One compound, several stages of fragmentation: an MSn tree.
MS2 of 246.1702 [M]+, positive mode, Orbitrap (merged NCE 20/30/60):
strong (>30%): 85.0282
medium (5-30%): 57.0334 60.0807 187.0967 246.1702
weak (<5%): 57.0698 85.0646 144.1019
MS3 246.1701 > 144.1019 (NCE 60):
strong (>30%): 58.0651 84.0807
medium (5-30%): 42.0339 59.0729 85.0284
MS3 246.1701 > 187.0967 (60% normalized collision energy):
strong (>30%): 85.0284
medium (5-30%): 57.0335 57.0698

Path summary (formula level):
C12H24NO4+ -(C5H10O2)-> C7H14NO2+
C12H24NO4+ -(C3H9N)-> C9H15O4+
{"formula": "C12H24NO4+", "class": "Fatty acid esters", "name": "Valerylcarnitine", "smiles": "CCCCC(=O)OC(CC(=O)O)C[N+](C)(C)C"}
